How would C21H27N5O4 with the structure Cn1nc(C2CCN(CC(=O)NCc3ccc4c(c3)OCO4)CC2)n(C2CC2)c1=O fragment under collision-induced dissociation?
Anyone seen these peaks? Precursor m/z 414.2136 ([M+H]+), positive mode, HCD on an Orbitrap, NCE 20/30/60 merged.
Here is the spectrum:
(70.0649 11) (C4H8N+)
(79.0540 4) (C6H7+)
(96.0805 14) (C6H10N+)
(132.0806 3) (C9H10N+)
(135.0438 100) (C8H7O2+)
(152.0816 5) (C7H10N3O+)
(179.0852 5)
(192.1130 39) (C10H14N3O+)
(205.1011 4)
(235.1552 60) (C12H19N4O+)
(414.2131 59) (C21H28N5O4+)
